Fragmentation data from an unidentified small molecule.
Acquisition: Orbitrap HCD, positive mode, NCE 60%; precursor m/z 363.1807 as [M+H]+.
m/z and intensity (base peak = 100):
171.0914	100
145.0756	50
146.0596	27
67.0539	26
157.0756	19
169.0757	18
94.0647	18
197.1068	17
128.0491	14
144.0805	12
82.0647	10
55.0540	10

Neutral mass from [M+H]+: 363.1807 - 1.0073 = 362.1734 Da.
5 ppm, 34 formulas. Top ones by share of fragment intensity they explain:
C16H23ClN8 0.0 ppm, 92%
C14H19FN10O +1.9 ppm, 100%
C21H22N4O2 -2.4 ppm, 100%
Parsimony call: C21H22N4O2 (-2.4 ppm, RDBE 13) beats C14H19FN10O, which covers the fragments equally but needs more heteroatom kinds.
Which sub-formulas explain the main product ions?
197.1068 C13H13N2+, loss of C8H10N2O2
171.0914 C11H11N2+, loss of C10H12N2O2
169.0757 C11H9N2+, loss of C10H14N2O2
157.0756 C10H9N2+, loss of C11H14N2O2
145.0756 C9H9N2+, loss of C12H14N2O2
128.0491 C9H6N+, loss of C12H17N3O2
94.0647 C6H8N+, loss of C15H15N3O2
82.0647 C5H8N+, loss of C16H15N3O2
55.0540 C4H7+, loss of C17H16N4O2
Substructures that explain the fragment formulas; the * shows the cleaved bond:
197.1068 *CCN(CC*)c1ccc2ccccc2n1
145.0756 *N(*)c1ccc2ccccc2n1
128.0491 *c1ccc2ccccc2n1
55.0540 *CCCC*
Match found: C21H22N4O2 / O=C(c1onc2c1CCCC2)N1CCN(c2ccc3ccccc3n2)CC1
